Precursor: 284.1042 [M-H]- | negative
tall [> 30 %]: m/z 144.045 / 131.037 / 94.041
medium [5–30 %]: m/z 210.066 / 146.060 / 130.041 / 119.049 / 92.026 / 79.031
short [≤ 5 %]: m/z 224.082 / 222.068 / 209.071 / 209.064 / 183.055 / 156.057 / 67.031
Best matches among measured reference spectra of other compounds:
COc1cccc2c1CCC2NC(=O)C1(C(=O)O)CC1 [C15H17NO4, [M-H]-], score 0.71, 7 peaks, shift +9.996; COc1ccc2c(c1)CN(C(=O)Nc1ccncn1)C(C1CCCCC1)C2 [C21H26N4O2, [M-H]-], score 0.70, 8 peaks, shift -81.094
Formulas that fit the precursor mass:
C15H15N3O3 (+0.5 ppm), C9H16N7O2P (+4.1 ppm), C9H17F2N3O5 (-7.5 ppm), C13H12FN7 (-8.2 ppm); 30 CHNOPSFCl formulas within 10 ppm
So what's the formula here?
C15H15N3O3
Groups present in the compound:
carboxylic acid; methoxy; benzene ring; pyrimidine
Structure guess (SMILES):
COc1cccc2c1CCN(c1ncncc1C(=O)O)C2
MS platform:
Bruker timsTOF Pro 2
Which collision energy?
60 eV
CCS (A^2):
236.3
